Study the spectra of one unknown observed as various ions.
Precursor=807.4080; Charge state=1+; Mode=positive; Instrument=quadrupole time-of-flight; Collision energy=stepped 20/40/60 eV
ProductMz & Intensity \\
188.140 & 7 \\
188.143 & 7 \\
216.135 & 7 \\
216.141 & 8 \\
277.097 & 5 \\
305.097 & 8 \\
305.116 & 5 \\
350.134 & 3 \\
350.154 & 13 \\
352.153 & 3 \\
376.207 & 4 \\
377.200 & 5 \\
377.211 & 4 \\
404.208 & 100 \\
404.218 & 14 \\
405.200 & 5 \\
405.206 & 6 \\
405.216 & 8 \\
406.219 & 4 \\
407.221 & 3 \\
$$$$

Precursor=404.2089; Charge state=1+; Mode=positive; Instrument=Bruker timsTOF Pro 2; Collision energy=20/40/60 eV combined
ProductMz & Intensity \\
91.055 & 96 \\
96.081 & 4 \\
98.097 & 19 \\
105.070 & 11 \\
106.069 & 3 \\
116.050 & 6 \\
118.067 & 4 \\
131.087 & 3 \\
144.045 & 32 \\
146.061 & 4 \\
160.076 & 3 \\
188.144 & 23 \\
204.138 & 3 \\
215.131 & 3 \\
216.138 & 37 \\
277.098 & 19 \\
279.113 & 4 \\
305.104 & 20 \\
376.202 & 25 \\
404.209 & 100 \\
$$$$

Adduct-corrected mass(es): 403.2004 from 807.4080 as [2M+H]+; 403.2016 from 404.2089 as [M+H]+.
Give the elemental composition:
C23H25N5O2
Note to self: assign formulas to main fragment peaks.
from the [2M+H]+ precursor, 404.208 C23H26N5O2+, 277.097 C17H13N2O2+, 188.143 C13H18N+
Write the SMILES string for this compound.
c1(C(=O)NCc2ccc(C(=O)N3CCCCCC3)cc2)ccc(-n2ccnn2)cc1
Identify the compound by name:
N-{[4-(azepane-1-carbonyl)phenyl]methyl}-4-(1H-1,2,3-triazol-1-yl)benzamide
